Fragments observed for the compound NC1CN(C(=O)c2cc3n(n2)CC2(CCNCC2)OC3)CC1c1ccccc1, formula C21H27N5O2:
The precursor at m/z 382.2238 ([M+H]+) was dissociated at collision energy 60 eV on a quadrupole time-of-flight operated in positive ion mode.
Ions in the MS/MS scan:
#mz|intensity
220.1092|1000
96.0813|642
129.0703|251
79.0185|217
128.0621|179
193.0974|97
107.0244|91
91.0550|87
163.0875|80
117.0707|69
114.0919|68
127.0551|67
146.0977|66
94.0655|62
147.0933|61
115.0547|49
Collision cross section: 198.1
